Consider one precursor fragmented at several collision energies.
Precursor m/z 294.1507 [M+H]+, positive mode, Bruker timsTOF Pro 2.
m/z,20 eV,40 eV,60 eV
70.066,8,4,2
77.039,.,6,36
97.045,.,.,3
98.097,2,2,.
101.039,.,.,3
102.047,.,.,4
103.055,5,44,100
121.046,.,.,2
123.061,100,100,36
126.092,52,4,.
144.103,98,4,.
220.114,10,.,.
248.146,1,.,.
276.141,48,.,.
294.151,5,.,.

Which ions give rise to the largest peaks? 276.141 C16H19FNO2+, 220.114 C13H15FNO+, 144.103 C7H14NO2+, 126.092 C7H12NO+, 123.061 C8H8F+. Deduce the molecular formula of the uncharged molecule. C16H20FNO3. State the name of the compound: 3-[N-cyclopropyl-2-(2-fluorophenyl)propanamido]-2-methylpropanoic acid. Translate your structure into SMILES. C1CC1N(CC(C)C(=O)O)C(=O)C(C)c1ccccc1F.
